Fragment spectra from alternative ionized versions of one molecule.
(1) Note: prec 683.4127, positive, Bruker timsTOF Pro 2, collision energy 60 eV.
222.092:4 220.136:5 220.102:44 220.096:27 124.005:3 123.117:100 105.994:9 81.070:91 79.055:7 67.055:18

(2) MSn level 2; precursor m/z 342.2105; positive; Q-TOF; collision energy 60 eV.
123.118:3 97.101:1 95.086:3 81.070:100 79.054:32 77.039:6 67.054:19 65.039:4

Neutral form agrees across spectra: 341.2027 from 683.4127 as [2M+H]+, 341.2032 from 342.2105 as [M+H]+.
formula	C18H31NO3S
fragments	from the [M+H]+ precursor, 95.086 C7H11+, 81.070 C6H9+, 79.054 C6H7+, 67.054 C5H7+, 65.039 C5H5+
smiles	CC(NC(=O)CS(=O)(=O)CC1CCCCC1)C1CC2CCC1C2
